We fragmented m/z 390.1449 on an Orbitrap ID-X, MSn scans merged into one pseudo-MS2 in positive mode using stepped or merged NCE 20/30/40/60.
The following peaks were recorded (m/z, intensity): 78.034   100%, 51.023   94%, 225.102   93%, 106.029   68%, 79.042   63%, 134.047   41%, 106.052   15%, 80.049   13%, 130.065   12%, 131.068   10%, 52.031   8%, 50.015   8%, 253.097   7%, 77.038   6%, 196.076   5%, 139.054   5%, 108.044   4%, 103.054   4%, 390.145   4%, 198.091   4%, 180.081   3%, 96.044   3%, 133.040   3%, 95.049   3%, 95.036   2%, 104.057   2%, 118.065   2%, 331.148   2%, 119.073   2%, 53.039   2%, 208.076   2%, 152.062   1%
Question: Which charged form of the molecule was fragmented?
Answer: [M+H]+
Question: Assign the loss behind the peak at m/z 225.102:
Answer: C8H7NO3
Question: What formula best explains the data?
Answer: C22H19N3O4
Question: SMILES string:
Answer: O=C(NC(Cc1ccccc1)C(=O)Nc1ccc2c(c1)OCO2)c1cccnc1
